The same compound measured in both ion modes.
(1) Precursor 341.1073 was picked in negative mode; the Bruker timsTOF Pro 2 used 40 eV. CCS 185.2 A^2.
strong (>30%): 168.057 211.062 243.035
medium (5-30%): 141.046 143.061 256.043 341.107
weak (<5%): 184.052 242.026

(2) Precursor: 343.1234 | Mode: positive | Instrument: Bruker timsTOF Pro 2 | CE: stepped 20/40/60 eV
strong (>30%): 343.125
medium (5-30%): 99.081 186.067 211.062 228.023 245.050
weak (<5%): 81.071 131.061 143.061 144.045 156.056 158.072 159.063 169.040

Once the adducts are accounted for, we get 342.1146 from 341.1073 as [M-H]-; 342.1161 from 343.1234 as [M+H]+.
{"formula": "C17H18N4O2S", "fragments": "from the [M+H]+ precursor, 245.050 C11H9N4OS+, 228.023 C11H6N3OS+, 211.062 C11H7N4O+, 99.081 C6H11O+", "smiles": "O=c1[nH]c(SCC2CCOCC2)nc2c1cnn2-c1ccccc1"}
